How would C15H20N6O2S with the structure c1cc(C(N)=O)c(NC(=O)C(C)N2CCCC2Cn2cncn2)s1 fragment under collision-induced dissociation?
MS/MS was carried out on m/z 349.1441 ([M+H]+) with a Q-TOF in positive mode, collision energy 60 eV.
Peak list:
80.0499 0.13 C5H6N+
82.0653 0.18 C5H8N+
108.0816 0.14 C7H10N+
109.0887 0.16 C7H11N+
110.0968 1.00 C7H12N+
135.9855 0.15 C6H2NOS+
138.0011 0.15 C6H4NOS+
152.0169 0.80 C7H6NOS+
Ion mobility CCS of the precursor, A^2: 182.2
